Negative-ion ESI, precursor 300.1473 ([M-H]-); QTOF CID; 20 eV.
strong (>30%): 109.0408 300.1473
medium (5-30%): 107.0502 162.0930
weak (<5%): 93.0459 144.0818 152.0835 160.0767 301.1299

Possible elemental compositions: C15H19N5O2 (+2.3 ppm), C14H23NO6 (+6.8 ppm), C12H25F2NO3S (+7.5 ppm), C10H17F2N9 (-9.7 ppm); 22 CHNOPSFCl formulas within 10 ppm. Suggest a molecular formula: C15H19N5O2. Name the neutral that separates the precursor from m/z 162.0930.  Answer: C5H6N4O. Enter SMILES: Cc1ccc2c(c1)CN(Cc1cn(CC(N)=O)nn1)CCO2. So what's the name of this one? 2-{4-[(7-methyl-2,3,4,5-tetrahydro-1,4-benzoxazepin-4-yl)methyl]-1H-1,2,3-triazol-1-yl}acetamide.
